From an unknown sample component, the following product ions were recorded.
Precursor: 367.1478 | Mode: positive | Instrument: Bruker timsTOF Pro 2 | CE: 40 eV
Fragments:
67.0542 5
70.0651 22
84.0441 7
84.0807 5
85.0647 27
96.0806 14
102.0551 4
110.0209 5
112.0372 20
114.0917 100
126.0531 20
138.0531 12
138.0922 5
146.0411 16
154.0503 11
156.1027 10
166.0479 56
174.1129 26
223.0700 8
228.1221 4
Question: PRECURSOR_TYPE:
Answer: [M+H]+
Question: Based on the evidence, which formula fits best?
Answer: C15H21F3N2O5
Question: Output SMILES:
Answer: C(CC(=O)O)N(CC1CCCO1)C(=O)C1CC(=O)N(CC(F)(F)F)C1
Question: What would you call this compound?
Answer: 3-{1-[5-oxo-1-(2,2,2-trifluoroethyl)pyrrolidin-3-yl]-N-[(oxolan-2-yl)methyl]formamido}propanoic acid
